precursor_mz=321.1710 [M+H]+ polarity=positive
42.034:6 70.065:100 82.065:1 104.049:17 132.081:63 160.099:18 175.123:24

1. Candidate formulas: C19H20N4O (0.0 ppm), C9H18F2N10O (+1.3 ppm), C18H24O5 (+4.2 ppm), C16H26F2O2S (+4.9 ppm); 15 CHNOPSFCl formulas within 5 ppm
2. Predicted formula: C19H20N4O
3. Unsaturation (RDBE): 12
4. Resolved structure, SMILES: c1ccc(-c2nnc(CN3CCN(c4ccccc4)CC3)o2)cc1
5. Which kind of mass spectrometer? Orbitrap ID-X
6. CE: NCE 60%
